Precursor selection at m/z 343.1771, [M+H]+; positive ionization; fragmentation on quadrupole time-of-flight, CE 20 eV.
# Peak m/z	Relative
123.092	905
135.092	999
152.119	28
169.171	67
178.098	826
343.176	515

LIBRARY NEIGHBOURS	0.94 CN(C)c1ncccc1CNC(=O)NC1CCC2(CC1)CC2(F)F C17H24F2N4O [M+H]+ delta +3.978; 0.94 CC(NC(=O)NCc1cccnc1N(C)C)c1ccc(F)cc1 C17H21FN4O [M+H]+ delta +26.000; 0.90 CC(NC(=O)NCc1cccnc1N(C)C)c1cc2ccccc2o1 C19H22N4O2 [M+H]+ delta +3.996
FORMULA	C18H22N4O3
FRAGMENTS	178.098 C9H12N3O+, 135.092 C8H11N2+, 123.092 C7H11N2+
SMILES	CN(C)c1ncccc1CNC(=O)NCC1COc2ccccc2O1
NAME	1-[(2,3-dihydro-1,4-benzodioxin-2-yl)methyl]-3-{[2-(dimethylamino)pyridin-3-yl]methyl}urea
